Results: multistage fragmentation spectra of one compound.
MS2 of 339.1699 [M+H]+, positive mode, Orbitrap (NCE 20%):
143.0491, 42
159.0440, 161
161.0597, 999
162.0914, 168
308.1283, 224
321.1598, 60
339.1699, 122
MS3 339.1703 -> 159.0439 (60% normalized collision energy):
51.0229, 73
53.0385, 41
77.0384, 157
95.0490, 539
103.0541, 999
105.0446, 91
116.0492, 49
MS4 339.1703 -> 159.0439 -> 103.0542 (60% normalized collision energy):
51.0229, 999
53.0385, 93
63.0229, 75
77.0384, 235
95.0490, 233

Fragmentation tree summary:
C20H23N2O3+ -(C10H16N2O)-> C10H7O2+ -(C2O2)-> C8H7+
- What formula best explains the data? C20H22N2O3
- Can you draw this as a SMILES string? CNC(=O)c1cccc(CCNC(=O)c2cccc3c2CCOC3)c1
